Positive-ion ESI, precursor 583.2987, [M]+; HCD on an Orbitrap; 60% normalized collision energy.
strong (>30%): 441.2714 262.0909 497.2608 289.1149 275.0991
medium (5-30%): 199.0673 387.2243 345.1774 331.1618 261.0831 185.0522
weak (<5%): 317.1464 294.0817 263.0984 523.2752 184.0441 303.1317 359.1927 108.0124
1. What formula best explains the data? C37H44O4P+
2. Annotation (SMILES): COC1=C(OC)C(=O)C(CCCCCCCCCC[P+](c2ccccc2)(c2ccccc2)c2ccccc2)=C(C)C1=O
3. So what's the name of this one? mitoquinone
